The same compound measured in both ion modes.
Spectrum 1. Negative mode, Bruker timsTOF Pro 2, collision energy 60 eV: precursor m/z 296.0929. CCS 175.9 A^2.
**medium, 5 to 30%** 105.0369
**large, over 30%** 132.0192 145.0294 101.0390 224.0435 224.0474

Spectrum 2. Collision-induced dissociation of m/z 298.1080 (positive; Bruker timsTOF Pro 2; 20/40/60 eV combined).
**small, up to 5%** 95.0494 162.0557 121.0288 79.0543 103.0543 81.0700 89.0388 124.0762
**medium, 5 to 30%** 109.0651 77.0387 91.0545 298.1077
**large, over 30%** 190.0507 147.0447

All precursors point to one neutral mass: 297.1002 from 296.0929 as [M-H]-, 297.1007 from 298.1080 as [M+H]+.
What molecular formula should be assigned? C17H15NO4. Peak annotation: from the [M+H]+ precursor, 190.0507 C10H8NO3+; 147.0447 C9H7O2+; 109.0651 C7H9O+; 91.0545 C7H7+; 77.0387 C6H5+. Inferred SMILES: Cc1ccc(C(C)NC(=O)c2cc(=O)c3ccccc3o2)o1.
